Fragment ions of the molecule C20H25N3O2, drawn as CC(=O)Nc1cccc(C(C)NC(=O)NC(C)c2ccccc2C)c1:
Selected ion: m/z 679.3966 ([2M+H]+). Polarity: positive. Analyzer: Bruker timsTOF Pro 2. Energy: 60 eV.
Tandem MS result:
strong (> 30 %): 119.086 [C9H11+],162.092 [C10H12NO+]
medium (5–30 %): 120.081 [C8H10N+],205.097 [C11H13N2O2+]
Ion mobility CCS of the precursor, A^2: 255.6
